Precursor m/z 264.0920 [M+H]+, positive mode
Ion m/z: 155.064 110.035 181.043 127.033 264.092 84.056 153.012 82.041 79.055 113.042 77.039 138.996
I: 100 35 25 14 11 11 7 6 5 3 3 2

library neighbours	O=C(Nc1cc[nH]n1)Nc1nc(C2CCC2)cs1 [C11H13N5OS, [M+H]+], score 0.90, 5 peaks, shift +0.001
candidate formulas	C6H16F2N3O4P (+0.3 ppm), C11H13N5OS (+2.4 ppm), C10H15ClFN3O2 (+4.0 ppm), C8H11F2N5O3 (+6.6 ppm), C12H14N3O2P (+9.0 ppm); 20 CHNOPSFCl formulas within 10 ppm
formula	C11H13N5OS
fragments	181.043 C8H9N2OS+; 155.064 C7H11N2S+; 127.033 C5H7N2S+; 110.035 C4H4N3O+; 84.056 C3H6N3+
smiles	N(C(=O)Nc1ccn[nH]1)c1nc2c(s1)CCCC2
instrument	Bruker timsTOF Pro 2
collision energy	20/40/60 eV combined
ccs	158.2
